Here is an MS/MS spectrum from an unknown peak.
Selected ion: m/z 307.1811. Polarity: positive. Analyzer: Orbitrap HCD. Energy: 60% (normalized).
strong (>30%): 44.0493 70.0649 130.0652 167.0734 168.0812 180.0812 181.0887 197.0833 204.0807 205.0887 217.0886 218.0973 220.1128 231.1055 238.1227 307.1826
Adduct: [M+H]+
Formula: C20H22N2O
Smiles: C=CC12CN(C)C3CC14C(=Nc1ccccc14)C1CC2C3CO1
Name: Koumine
